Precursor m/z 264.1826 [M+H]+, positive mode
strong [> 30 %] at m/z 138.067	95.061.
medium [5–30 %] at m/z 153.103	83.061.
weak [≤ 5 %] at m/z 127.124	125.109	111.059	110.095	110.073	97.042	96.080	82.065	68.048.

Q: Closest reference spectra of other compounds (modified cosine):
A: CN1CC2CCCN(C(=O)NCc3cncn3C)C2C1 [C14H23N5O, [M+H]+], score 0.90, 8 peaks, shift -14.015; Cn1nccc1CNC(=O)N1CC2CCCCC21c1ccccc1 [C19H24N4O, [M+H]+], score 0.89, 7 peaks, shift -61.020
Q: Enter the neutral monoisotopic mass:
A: 263.1746
Q: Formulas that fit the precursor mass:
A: C13H21N5O (+2.7 ppm), C11H26N3O2P (-3.6 ppm), C12H26ClN3O (-4.2 ppm); 6 CHNOPSFCl formulas within 10 ppm
Q: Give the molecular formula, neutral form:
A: C13H21N5O
Q: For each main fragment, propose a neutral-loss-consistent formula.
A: 153.103 C8H13N2O+; 138.067 C6H8N3O+; 110.095 C7H12N+; 95.061 C5H7N2+; 83.061 C4H7N2+
Q: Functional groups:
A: tertiary amine, urea, pyrrolidine, imidazole
Q: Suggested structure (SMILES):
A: C1CC2CN(C)CC2N1C(=O)NCc1cncn1C
Q: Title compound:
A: 5-methyl-N-[(1-methyl-1H-imidazol-5-yl)methyl]-octahydropyrrolo[3,4-b]pyrrole-1-carboxamide
Q: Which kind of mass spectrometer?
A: Bruker timsTOF Pro 2
Q: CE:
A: 40 eV
Q: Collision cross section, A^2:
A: 166.5
